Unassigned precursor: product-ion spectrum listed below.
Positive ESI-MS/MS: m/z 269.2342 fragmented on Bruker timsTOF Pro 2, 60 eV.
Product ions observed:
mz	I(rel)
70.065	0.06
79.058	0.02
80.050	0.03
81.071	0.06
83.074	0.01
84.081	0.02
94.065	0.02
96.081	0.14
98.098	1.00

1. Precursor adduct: [M+H]+
2. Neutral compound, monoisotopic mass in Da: 268.2263
3. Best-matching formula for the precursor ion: C14H29N4O+
4. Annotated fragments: 98.098 C6H12N+, 96.081 C6H10N+, 81.071 C6H9+, 70.065 C4H8N+
5. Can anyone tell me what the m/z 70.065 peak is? C4H8N+
6. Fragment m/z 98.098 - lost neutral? C8H17N3O
7. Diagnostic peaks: 70.065 = pyrrolinium (proline/pyrrolidine immonium)
8. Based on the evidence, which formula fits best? C14H28N4O
9. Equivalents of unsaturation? 3
10. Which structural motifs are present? primary amine; tertiary amine; urea; pyrrolidine
11. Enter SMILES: CN(CC1CCCN1C)C(=O)NC1CCC(CN)C1
